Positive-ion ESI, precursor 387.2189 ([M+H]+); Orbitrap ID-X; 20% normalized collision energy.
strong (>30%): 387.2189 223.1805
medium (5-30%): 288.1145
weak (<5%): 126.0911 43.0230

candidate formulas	C21H27FN4O2 (-0.5 ppm), C15H35ClN4O3S (-0.6 ppm), C18H36F2O2S2 (-2.2 ppm), C16H30N6O3S (+4.2 ppm); 32 CHNOPSFCl formulas within 5 ppm
formula	C21H27FN4O2
precursor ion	C21H28FN4O2+
smiles	O=C(NC1CCCCC1)C1CCN(Cc2noc(-c3ccc(F)cc3)n2)CC1
